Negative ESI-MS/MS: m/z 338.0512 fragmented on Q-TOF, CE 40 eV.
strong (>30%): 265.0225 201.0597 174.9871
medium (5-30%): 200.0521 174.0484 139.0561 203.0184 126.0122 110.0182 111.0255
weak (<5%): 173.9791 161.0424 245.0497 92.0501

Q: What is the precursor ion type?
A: [M-H]-
Q: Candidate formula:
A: C15H14FNO5S
Q: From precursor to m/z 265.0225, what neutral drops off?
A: C3H5O2
Q: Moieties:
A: carboxylic acid; aniline nitrogen; sulfonamide; benzene ring; aryl fluoride
Q: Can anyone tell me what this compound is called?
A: 3-(3-ethoxy-4-fluorobenzenesulfonamido)benzoic acid
Q: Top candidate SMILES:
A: CCOc1cc(S(=O)(=O)Nc2cccc(C(=O)O)c2)ccc1F
